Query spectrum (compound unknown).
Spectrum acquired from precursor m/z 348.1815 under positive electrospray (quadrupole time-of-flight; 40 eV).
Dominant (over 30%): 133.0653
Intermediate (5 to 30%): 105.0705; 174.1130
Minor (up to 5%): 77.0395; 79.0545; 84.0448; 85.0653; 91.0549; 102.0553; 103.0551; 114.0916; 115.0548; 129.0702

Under [M+H]+, neutral M equals 348.1815 - 1.0073 = 347.1742 Da.
Candidates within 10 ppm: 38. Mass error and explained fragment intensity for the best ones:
C12H25N7O3S +0.8 ppm, 95%
C19H25NO5 +2.7 ppm, 98%
C13H26N5O4P +5.7 ppm, 97%
C12H22FN7O4 +7.2 ppm, 95%
C15H27FN3O3P -9.2 ppm, 97%
Tie-break: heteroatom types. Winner C19H25NO5 (+2.7 ppm, RDBE 8); runner-up C13H26N5O4P needs more element kinds.
Observed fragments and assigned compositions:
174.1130 C8H16NO3+, loss of C11H10O2
133.0653 C9H9O+, loss of C10H17NO4
105.0705 C8H9+, loss of C11H17NO5
Annotated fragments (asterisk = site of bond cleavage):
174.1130 *N(CCC(=O)O)C1CCOCC1
133.0653 *C1OCCc2ccccc21
105.0705 *CCc1ccccc1*
Everything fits 3-[2-(3,4-dihydro-1H-2-benzopyran-1-yl)-N-(oxan-4-yl)acetamido]propanoic acid, C19H25NO5, SMILES O=C(O)CCN(C(=O)CC1OCCc2ccccc21)C1CCOCC1.
